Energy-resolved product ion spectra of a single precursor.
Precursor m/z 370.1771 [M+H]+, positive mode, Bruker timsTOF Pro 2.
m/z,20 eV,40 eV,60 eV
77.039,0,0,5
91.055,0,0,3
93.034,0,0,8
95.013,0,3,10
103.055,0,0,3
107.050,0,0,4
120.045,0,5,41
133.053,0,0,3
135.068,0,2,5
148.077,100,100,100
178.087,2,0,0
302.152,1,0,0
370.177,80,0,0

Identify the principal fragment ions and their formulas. 148.077 C9H10NO+, 120.045 C7H6NO+
Which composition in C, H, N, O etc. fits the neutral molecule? C20H23N3O4
Top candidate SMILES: O=C(CN1CCOc2ccccc21)NC1CCN(C(=O)c2ccco2)CC1
